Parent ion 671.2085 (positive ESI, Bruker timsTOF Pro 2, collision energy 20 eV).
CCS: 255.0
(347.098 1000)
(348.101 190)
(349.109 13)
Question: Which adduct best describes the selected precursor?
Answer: [2M+Na]+
Question: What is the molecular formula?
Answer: C16H15F3N2O2
